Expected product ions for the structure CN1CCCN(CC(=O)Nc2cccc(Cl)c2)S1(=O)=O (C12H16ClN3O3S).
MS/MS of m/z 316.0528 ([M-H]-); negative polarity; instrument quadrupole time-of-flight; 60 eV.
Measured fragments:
63.963:0.12 = O2S-
64.970:0.07 = HO2S-
93.997:0.25 = CH4NO2S-
121.007:0.14 = C2H5N2O2S-
126.011:0.18 = C6H5ClN-
131.038:0.02
149.039:1.00 = C4H9N2O2S-
166.005:0.04 = C8H5ClNO-
